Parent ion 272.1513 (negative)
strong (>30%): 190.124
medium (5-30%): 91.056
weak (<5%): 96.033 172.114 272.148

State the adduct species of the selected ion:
[M-H]-
Which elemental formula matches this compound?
C14H19N5O
Exercise: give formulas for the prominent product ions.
190.124 C12H16NO-; 91.056 C7H7-
Give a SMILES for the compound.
CC(C)(C)Cc1ccccc1C(=O)NCc1nnn[nH]1
Instrument:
Bruker timsTOF Pro 2
CE:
40 eV
CCS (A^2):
171.5
